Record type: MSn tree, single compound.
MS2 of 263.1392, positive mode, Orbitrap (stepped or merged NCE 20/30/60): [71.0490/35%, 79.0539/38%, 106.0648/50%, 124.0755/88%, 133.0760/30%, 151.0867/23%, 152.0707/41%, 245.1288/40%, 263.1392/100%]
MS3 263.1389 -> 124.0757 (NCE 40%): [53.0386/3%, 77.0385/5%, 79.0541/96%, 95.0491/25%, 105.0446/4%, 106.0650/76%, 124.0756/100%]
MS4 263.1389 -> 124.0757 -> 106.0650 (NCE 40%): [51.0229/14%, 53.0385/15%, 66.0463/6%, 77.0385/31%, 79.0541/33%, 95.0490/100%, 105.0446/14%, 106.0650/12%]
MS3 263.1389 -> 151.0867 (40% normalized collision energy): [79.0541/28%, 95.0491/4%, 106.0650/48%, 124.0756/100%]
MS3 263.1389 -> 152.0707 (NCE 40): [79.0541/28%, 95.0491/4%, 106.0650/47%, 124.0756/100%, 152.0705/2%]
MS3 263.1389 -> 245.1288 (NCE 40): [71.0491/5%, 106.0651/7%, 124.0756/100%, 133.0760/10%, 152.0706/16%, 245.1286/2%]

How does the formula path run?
C14H19N2O3+ -(C7H9NO2)-> C7H10NO+ -(H2O)-> C7H8N+
C14H19N2O3+ -(C6H8O2)-> C8H11N2O+
C14H19N2O3+ -(H2O)-> C14H17N2O2+
Fragmented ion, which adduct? [M+H]+. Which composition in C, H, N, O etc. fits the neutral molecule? C14H18N2O3. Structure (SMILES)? Cc1cc(C)nc(C(=O)NC2CC(CC(=O)O)C2)c1.
